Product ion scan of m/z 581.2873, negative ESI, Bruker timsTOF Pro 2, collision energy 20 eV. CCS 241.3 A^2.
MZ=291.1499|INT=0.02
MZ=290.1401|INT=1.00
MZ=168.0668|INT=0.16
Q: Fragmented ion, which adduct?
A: [2M-H]-
Q: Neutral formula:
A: C16H21NO4
Q: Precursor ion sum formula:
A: C32H41N2O8-
Q: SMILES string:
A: c1(C)c(C)cccc1OCCC(=O)N1CCC(C(=O)O)C1
